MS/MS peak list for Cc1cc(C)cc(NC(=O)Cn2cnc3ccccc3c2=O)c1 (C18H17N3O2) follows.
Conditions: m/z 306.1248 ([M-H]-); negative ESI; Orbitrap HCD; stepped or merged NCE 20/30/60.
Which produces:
+++, > 30 %: 159.056 [C9H7N2O-] 306.124 [C18H16N3O2-] 145.040 [C8H5N2O-]. ++, 5–30 %: 177.066 41.998 [CNO-]. +, ≤ 5 %: 102.034 [C7H4N-] 131.061 [C8H7N2-].
